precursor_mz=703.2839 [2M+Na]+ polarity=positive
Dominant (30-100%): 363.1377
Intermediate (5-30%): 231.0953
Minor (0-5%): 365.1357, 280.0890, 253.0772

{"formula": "C17H20N6S", "fragments": "231.0953 C13H15N2S+", "smiles": "c1ccc2sc(C3CCCCN3Cc3nnnn3C3CC3)nc2c1", "name": "2-{1-[(1-cyclopropyl-1H-1,2,3,4-tetrazol-5-yl)methyl]piperidin-2-yl}-1,3-benzothiazole", "instrument": "Bruker timsTOF Pro 2", "collision_energy": "stepped 20/40/60 eV", "ccs": "249.0"}
